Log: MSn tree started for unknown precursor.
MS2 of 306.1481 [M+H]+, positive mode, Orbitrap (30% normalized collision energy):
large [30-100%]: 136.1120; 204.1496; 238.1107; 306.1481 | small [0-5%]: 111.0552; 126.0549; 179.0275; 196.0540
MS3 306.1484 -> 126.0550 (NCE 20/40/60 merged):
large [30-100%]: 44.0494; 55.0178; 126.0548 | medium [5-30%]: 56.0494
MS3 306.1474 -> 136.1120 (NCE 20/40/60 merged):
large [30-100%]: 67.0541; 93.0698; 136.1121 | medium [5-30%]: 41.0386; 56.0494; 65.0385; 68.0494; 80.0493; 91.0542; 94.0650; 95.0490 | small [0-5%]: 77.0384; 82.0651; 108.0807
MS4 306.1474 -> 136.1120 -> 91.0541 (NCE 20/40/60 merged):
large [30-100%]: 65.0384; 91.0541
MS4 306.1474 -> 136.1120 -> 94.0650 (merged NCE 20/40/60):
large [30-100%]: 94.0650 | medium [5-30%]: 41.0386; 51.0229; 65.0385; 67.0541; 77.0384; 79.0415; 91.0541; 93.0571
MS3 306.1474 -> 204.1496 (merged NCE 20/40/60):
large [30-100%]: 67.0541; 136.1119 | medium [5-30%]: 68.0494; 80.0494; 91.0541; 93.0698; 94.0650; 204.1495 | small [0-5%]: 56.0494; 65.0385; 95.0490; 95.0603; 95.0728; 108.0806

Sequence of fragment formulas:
C15H21ClN5+ -(C6H7ClN4)-> C9H14N+ -(C2H7N)-> C7H7+
C15H21ClN5+ -(C6H7ClN4)-> C9H14N+ -(C3H6)-> C6H8N+
C15H21ClN5+ -(C3H3ClN2)-> C12H18N3+
formula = C15H20ClN5
smiles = Clc1cnn(C2CC3CCC(C2)N3CCn2cccn2)c1
